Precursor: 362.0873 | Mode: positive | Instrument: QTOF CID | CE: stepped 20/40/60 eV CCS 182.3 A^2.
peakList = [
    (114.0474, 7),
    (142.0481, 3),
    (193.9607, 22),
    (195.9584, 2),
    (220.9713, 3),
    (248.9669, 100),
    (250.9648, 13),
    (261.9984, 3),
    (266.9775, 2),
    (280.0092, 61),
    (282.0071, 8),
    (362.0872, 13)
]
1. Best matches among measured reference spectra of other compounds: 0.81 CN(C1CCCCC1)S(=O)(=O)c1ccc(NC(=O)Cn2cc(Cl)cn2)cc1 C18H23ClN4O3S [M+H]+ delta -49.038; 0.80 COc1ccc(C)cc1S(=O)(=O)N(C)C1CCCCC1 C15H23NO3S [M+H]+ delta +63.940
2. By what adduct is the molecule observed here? [M+H]+
3. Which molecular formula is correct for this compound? C17H20BrN3O
4. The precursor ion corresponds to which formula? C17H21BrN3O+
5. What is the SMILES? CN(C(=O)c1cc(-c2ccc(Br)cc2)[nH]n1)C1CCCCC1
